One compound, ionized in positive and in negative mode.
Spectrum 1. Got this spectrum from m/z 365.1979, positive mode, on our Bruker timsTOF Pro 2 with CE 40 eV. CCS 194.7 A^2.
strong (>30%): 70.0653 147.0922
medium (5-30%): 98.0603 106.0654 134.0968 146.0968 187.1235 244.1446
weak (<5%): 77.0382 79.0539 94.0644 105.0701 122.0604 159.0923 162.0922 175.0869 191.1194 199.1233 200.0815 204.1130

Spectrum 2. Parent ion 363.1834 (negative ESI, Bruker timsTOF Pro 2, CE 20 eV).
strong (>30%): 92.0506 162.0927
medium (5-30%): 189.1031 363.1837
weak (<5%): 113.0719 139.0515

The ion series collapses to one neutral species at 364.1906 from 365.1979 as [M+H]+; 364.1907 from 363.1834 as [M-H]-.
Which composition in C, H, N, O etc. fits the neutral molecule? C21H24N4O2. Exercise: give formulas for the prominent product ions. from the [M-H]- precursor, 189.1031 C11H13N2O-; 162.0927 C10H12NO-; 113.0719 C5H9N2O-; 92.0506 C6H6N-. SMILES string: CCc1ccc(-c2noc(CNC(C)(C)C(=O)Nc3ccccc3)n2)cc1. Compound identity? 2-({[3-(4-ethylphenyl)-1,2,4-oxadiazol-5-yl]methyl}amino)-2-methyl-N-phenylpropanamide.
